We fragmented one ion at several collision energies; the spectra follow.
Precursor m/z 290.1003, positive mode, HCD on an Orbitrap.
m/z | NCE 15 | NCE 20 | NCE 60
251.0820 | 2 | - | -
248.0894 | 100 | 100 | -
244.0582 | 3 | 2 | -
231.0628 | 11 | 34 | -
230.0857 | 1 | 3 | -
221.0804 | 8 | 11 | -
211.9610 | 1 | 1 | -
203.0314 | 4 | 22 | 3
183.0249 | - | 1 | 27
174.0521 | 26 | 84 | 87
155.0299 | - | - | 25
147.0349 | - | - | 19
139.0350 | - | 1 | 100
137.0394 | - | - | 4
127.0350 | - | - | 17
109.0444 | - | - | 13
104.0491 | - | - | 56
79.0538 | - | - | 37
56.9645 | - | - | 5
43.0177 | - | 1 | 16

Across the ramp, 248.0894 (C11H13F3NO2+) is the base peak at the low end and 139.0350 (C8H5F2+) at the high end.
adduct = [M+H]+
fragments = 248.0894 C11H13F3NO2+, 231.0628 C11H10F3O2+, 203.0314 C9H6F3O2+, 183.0249 C9H5F2O2+, 174.0521 C8H7F3N+, 139.0350 C8H5F2+, 79.0538 C6H7+, 43.0177 C2H3O+
formula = C13H14F3NO3
smiles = CCOC(=O)C(NC(C)=O)(c1ccccc1)C(F)(F)F
